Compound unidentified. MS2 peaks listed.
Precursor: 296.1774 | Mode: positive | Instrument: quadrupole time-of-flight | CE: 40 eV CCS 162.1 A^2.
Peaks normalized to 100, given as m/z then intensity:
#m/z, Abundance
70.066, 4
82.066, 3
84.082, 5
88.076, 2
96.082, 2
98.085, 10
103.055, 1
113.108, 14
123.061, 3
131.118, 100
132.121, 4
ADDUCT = [M+H]+
FORMULA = C15H22FN3O2
RDBE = 6
SMILES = N(CCc1ccc(F)cc1)C(=O)N1CCN(C)C(CO)C1
